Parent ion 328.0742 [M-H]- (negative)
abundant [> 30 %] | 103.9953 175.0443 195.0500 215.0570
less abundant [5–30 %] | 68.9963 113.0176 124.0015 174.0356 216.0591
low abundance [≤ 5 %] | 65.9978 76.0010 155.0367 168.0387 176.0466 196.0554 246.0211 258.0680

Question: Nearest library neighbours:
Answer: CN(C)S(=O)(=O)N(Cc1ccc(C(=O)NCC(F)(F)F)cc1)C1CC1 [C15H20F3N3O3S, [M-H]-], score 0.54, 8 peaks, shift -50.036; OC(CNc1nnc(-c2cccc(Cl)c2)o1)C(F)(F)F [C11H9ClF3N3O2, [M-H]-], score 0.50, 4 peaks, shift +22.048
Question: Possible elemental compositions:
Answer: C9H12FN9O2S (-1.2 ppm), C9H20N3O6PS (+1.3 ppm), C14H14F3N3OS (+1.5 ppm), C12H16F4NO3P (+3.3 ppm), C7H11F4N9S (+6.2 ppm); 72 CHNOPSFCl formulas within 10 ppm
Question: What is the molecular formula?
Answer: C14H14F3N3OS
Question: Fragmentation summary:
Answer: 215.0570 C10H8F3NO-; 195.0500 C10H7F2NO-; 175.0443 C10H6FNO-; 174.0356 C10H5FNO-; 103.9953 C3F2NO-
Question: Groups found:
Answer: amide; thioether; benzene ring; imidazole; trifluoromethyl
Question: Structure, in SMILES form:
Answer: Cn1ccnc1SCc1cccc(C(=O)NCC(F)(F)F)c1
Question: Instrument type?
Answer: Bruker timsTOF Pro 2
Question: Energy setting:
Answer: 40 eV
Question: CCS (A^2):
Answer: 168.0
